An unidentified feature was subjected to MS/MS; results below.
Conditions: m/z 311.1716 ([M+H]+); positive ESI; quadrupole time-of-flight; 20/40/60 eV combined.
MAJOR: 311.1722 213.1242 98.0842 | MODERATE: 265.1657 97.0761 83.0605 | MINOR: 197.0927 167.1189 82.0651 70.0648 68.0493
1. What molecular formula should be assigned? C14H22N4O4
2. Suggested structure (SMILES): CCc1nc(CN2CCN(C3(C(=O)O)CCOC3)CC2)no1
